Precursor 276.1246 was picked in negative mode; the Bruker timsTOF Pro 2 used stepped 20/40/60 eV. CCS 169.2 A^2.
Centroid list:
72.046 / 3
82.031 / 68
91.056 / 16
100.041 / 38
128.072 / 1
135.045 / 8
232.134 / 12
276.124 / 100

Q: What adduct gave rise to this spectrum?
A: [M-H]-
Q: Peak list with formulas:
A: 100.041 C4H6NO2-; 91.056 C7H7-; 82.031 C4H4NO-
Q: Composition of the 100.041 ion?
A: C4H6NO2-
Q: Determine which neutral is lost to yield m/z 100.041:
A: C11H12O2
Q: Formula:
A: C15H19NO4
Q: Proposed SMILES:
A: CCOC1CC1C(=O)NCCc1ccc(C(=O)O)cc1
Q: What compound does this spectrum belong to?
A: 4-{2-[(2-ethoxycyclopropyl)formamido]ethyl}benzoic acid
